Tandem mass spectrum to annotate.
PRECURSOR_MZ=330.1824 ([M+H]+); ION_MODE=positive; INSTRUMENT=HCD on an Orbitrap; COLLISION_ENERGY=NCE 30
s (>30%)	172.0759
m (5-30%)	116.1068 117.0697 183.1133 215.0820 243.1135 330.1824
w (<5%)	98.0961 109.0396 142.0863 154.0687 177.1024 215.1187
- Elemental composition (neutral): C18H23N3O3
- Report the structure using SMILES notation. C(=O)(NC(C)c1ncc(-c2ccccc2)o1)N1CC(C)OC(C)C1
